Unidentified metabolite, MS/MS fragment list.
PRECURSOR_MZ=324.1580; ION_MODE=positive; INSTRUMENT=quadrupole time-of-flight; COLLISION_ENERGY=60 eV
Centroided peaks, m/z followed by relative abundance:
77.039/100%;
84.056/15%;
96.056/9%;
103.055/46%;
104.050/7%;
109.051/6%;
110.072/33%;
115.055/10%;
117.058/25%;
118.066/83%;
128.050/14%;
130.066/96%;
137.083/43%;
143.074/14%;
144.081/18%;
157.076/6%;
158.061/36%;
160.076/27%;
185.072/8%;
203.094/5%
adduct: [M+H]+
formula: C16H17N7O
smiles: Cc1c(C(=O)N2CCn3c(C)nnc3C2)nnn1-c1ccccc1
